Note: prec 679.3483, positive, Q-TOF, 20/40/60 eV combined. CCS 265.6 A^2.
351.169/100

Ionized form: [2M+Na]+. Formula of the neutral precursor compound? C19H24N2O3.
